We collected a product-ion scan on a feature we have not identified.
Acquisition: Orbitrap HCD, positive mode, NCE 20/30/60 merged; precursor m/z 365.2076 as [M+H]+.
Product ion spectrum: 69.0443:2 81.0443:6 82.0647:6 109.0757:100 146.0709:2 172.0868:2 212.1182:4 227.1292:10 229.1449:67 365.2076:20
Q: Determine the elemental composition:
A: C20H24N6O
Q: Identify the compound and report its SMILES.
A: CC(C)(C(=O)N1CCC(c2nc(-c3ccccc3)n[nH]2)CC1)c1cnc[nH]1
